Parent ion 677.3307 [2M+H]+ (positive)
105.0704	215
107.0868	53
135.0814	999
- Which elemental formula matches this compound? C20H22N2O3
- What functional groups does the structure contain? amide; lactam; methoxy; benzene ring
- Predicted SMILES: COc1ccc(C)cc1CN(C)C(=O)CC1C(=O)Nc2ccccc21
- Instrument: Bruker timsTOF Pro 2
- CE: 60 eV
- CCS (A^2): 254.7
